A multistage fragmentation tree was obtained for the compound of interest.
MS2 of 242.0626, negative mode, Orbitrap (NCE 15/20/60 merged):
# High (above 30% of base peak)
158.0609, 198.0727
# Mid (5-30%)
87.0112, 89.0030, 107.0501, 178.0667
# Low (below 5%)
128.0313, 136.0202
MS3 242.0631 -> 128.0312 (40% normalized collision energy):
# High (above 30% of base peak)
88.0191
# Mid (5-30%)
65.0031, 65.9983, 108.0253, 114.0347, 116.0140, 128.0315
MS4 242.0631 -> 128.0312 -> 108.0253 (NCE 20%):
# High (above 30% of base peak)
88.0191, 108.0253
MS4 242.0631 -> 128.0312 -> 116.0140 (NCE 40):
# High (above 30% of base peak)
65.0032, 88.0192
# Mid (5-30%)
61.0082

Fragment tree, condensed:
C11H10F2NO3- -(C5H6O3)-> C6H4F2N- -(FH)-> C6H3FN-
1. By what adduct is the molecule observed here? [M-H]-
2. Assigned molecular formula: C11H11F2NO3
3. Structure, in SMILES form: CC(C)C(=O)Nc1cc(C(=O)O)c(F)cc1F
